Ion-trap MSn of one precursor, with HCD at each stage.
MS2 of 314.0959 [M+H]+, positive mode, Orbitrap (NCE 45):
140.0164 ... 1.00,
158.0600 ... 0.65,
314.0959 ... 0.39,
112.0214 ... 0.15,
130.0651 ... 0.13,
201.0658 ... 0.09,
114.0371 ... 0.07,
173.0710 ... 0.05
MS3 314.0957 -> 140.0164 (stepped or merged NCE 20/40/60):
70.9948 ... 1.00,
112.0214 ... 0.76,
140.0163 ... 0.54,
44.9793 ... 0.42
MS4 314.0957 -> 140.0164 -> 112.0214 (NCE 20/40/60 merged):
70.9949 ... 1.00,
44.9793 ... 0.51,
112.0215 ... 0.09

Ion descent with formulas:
C16H16N3O2S+ -(C10H10N2O)-> C6H6NOS+ -(CO)-> C5H6NS+
1. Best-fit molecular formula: C16H15N3O2S
2. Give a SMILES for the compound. Cc1nc(C)c(C(=O)NCc2ccc(-c3ccco3)nc2)s1
